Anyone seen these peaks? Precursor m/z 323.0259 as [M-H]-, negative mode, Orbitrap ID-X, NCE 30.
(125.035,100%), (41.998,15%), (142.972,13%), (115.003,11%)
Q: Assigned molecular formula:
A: C14H13ClN2O3S
Q: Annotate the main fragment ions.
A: 41.998 CNO-
Q: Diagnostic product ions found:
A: 41.998 = cyanate
Q: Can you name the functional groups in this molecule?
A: amide, methoxy, benzene ring, thiophene, aryl chloride
Q: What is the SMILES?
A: COc1ccc2c(Cl)c(C(=O)NNC(=O)C3CC3)sc2c1
